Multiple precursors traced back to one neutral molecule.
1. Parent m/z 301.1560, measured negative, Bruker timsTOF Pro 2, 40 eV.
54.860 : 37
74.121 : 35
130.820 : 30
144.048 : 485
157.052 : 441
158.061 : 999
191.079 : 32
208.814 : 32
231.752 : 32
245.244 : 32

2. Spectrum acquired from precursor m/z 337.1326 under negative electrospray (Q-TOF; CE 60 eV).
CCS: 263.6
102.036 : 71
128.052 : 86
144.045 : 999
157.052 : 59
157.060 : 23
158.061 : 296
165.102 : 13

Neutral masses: 302.1633 from 301.1560 as [M-H]-, 302.1632 from 337.1326 as [M+Cl]-.
FORMULA: C17H22N2O3
FRAGMENTS: from the [M+Cl]- precursor, 158.061 C10H8NO-, 144.045 C9H6NO-, 128.052 C9H6N-
SMILES: CC(C)(O)C(C)(C)NC(=O)Cn1ccc(=O)c2ccccc21
NAME: N-(3-hydroxy-2,3-dimethylbutan-2-yl)-2-(4-oxo-1,4-dihydroquinolin-1-yl)acetamide
